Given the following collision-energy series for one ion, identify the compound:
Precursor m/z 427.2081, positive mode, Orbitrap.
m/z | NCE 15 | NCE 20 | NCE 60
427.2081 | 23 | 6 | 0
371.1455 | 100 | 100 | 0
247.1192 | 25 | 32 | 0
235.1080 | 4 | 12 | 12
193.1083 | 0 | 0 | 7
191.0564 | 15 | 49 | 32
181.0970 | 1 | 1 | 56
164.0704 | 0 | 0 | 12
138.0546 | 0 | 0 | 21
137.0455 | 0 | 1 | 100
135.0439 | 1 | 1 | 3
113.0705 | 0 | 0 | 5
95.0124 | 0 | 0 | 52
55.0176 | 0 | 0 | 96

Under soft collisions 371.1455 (C17H19N6O4+) leads; under hard collisions 137.0455 (C5H5N4O+) leads.
- Adduct: [M+H]+
- What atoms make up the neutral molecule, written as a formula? C21H26N6O4
- Resolved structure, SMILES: C1CN(C(=O)c2ccco2)CCN1C(=O)CCn1cnc2c(cnn2C(C)(C)C)c1=O
